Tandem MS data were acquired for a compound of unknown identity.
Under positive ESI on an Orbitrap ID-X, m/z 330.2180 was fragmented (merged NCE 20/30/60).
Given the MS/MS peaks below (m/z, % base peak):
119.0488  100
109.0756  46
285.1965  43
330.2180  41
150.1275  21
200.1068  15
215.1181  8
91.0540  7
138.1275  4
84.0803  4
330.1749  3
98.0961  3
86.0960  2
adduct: [M+H]+
formula: C19H27N3O2
smiles: Cc1ccc(C(=O)N2CCC(C(N)=O)(N3CCCCC3)CC2)cc1
name: 1'-(4-methylbenzoyl)-1,4'-bipiperidine-4'-carboxamide
